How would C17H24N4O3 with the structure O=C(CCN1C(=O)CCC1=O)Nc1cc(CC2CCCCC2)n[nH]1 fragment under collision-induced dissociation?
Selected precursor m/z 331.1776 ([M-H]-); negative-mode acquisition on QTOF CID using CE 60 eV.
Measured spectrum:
| m/z | rel. int. | ion |
|---|---|---|
| 98.0248 | 999 | C4H4NO2- |
| 178.1340 | 266 | C10H16N3- |
| 204.1166 | 107 |  |
| 121.0279 | 50 |  |
